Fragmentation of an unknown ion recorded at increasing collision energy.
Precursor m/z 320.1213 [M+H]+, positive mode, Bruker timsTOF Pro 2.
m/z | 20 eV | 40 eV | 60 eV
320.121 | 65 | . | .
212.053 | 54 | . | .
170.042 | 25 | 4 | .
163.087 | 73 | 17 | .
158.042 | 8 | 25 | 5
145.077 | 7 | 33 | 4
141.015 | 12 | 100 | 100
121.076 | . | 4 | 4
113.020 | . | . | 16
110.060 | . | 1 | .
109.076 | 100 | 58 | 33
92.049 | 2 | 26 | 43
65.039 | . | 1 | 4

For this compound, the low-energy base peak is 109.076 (C6H9N2+) and the high-energy base peak is 141.015 (C7H3F2O+).
FRAGMENTS	212.053 C10H8F2NO2+, 170.042 C8H6F2NO+, 158.042 C7H6F2NO+, 145.077 C9H9N2+, 141.015 C7H3F2O+, 113.020 C6H3F2+, 109.076 C6H9N2+, 92.049 C6H6N+
FORMULA	C16H15F2N3O2
SMILES	Cc1ccc(NC(=O)CCNC(=O)c2c(F)cccc2F)nc1
